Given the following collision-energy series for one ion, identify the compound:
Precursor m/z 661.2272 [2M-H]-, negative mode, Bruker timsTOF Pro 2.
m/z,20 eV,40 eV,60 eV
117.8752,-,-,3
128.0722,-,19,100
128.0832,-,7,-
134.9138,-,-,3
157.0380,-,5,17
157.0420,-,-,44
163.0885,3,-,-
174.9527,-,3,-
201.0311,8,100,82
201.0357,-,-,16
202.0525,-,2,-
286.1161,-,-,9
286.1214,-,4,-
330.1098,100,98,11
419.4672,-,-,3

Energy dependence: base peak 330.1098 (C16H16N3O5-) at low CE -> 128.0722 (C6H10NO2-) at high CE.
Question: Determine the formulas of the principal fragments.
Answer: 330.1098 C16H16N3O5-, 201.0311 C10H5N2O3-, 157.0420 C9H5N2O-, 128.0722 C6H10NO2-
Question: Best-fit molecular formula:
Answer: C16H17N3O5
Question: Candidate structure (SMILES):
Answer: CC1(C(=O)O)CCN(C(=O)Cn2c(=O)[nH]c3ccccc3c2=O)C1
